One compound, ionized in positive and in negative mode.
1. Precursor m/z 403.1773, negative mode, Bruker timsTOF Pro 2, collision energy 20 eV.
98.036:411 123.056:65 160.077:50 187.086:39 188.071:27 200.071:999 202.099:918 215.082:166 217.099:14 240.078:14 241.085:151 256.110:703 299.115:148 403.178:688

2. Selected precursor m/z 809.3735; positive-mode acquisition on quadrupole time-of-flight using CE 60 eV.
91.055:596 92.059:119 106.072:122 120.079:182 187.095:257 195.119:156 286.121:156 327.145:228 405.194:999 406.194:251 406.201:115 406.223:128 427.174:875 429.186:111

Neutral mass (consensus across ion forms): 404.1846 from 403.1773 as [M-H]-, 404.1831 from 809.3735 as [2M+H]+
Question: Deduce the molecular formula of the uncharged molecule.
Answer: C23H24N4O3
Question: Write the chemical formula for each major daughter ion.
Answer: from the [2M+H]+ precursor, 405.194 C23H25N4O3+, 327.145 C17H19N4O3+, 120.079 C8H10N+, 91.055 C7H7+
Question: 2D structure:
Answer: O=C(Cc1noc(C2CC(=O)N(Cc3ccccc3)C2)n1)NCCc1ccccc1
